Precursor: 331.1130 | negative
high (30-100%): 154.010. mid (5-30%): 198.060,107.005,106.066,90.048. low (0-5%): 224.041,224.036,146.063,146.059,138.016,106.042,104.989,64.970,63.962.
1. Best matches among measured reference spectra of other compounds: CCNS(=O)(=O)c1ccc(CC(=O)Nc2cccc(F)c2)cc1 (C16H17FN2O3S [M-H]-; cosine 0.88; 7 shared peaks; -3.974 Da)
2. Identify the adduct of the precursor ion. [M-H]-
3. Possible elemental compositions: C17H20N2O3S (+2.4 ppm), C14H18F2N2O5 (+5.7 ppm), C14H21F5OS (-9.2 ppm); 74 CHNOPSFCl formulas within 10 ppm
4. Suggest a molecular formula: C17H20N2O3S
5. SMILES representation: CCNS(=O)(=O)c1ccc(CC(=O)Nc2ccccc2C)cc1
6. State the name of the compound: 2-[4-(ethylsulfamoyl)phenyl]-N-(2-methylphenyl)acetamide
7. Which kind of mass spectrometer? Bruker timsTOF Pro 2
8. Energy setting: 40 eV
9. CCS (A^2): 181.6
